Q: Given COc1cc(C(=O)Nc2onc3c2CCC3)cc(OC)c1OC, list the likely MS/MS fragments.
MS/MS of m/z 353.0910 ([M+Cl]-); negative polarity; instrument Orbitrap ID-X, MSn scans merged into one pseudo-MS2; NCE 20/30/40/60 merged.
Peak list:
41.9981 (8), 43.0188 (4), 52.0189 (8), 71.0136 (13), 122.0481 (7), 124.0400 (17), 163.0268 (8), 178.0499 (7), 243.0777 (7), 258.1003 (9), 289.0819 (10), 317.1138 (100)
